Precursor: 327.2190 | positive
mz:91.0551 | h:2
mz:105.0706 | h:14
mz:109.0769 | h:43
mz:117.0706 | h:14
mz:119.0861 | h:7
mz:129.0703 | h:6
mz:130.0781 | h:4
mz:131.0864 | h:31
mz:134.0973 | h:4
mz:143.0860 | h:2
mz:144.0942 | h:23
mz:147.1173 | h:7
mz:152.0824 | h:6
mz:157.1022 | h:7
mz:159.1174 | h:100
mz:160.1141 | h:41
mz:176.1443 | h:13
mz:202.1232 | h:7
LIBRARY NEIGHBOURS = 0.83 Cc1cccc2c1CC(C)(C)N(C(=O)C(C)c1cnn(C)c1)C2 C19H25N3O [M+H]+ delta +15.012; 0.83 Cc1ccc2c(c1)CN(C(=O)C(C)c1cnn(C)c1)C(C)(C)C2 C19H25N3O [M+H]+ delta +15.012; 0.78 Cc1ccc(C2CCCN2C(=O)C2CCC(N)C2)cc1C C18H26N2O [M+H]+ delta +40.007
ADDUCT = [M+H]+
FORMULA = C19H26N4O
FRAGMENTS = 160.1141 C11H14N+; 159.1174 C12H15+; 109.0769 C6H9N2+
RDBE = 9
SMILES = CC(C)c1cccc2c1CCN(C(=O)NCCc1ccnn1C)C2
INSTRUMENT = Bruker timsTOF Pro 2
COLLISION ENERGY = 40 eV
CCS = 175.6
